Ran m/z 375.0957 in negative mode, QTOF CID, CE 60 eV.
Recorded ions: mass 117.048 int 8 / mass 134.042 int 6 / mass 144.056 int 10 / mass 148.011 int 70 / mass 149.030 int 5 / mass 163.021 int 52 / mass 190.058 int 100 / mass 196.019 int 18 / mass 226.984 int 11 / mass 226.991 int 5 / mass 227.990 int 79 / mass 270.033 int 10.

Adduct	[M-H]-
Precursor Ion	C17H19N4O2S2-
Fragments	227.990 C7H6N3O2S2-; 226.984 C7H5N3O2S2-; 196.019 C7H6N3O2S-; 190.058 C10H10N2S-
Formula	C17H20N4O2S2
Rdbe	10
Groups	sulfonamide; thioether; benzene ring; pyridine; imidazole
Smiles	CCCn1c(SCCc2ccncc2)nc2cc(S(N)(=O)=O)ccc21
Name	1-propyl-2-{[2-(pyridin-4-yl)ethyl]sulfanyl}-1H-1,3-benzodiazole-5-sulfonamide
